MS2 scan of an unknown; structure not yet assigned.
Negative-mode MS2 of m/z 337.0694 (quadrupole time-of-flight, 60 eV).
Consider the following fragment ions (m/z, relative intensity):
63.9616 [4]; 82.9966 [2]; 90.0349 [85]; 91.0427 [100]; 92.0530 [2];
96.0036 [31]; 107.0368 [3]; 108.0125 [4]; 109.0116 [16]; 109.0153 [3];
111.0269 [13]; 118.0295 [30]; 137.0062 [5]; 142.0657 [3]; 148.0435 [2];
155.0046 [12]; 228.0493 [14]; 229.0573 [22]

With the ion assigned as [M-H]-, the free molecule has mass 337.0694 + 1.0073 = 338.0767.
Within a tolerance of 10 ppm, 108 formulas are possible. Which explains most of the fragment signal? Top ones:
C10H13F3N6O2S -1.8 ppm, 98%
C15H18N2O3S2 +2.3 ppm, 98%
C11H17F2N4O2PS -3.3 ppm, 98%
Parsimony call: C15H18N2O3S2 (+2.3 ppm, RDBE 8) beats C10H13F3N6O2S, which covers the fragments equally but needs more heteroatom kinds.
Can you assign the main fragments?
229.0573 C13H11NOS-, loss of C2H6NO2S
228.0493 C13H10NOS-, loss of C2H7NO2S
118.0295 C7H4NO-, loss of C8H13NO2S2
109.0116 C6H5S-, loss of C9H12N2O3S
96.0036 C5H4S-, loss of C10H13N2O3S
91.0427 C6H5N-, loss of C9H12NO3S2
90.0349 C6H4N-, loss of C9H13NO3S2
Match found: C15H18N2O3S2 / CN(C)S(=O)(=O)c1cccc(NC(=O)CCc2ccsc2)c1
